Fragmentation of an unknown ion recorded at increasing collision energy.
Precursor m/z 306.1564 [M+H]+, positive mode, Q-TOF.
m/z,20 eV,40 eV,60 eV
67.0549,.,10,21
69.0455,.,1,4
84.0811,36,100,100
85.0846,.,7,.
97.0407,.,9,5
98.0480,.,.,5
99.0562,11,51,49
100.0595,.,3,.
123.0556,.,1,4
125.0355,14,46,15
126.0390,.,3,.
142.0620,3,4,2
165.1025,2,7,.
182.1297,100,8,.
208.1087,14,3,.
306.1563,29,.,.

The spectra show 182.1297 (C9H16N3O+) as the strongest signal at low energy, with 84.0811 (C5H10N+) taking its place at high energy.
Fragmentation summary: 208.1087 C10H14N3O2+, 182.1297 C9H16N3O+, 125.0355 C5H5N2O2+, 99.0562 C4H7N2O+, 84.0811 C5H10N+, 67.0549 C5H7+. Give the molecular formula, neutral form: C14H19N5O3. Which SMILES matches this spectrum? [nH]1cc(C(=O)NC2CCCC2Oc2cnn(C)c2)n(C)c1=O.
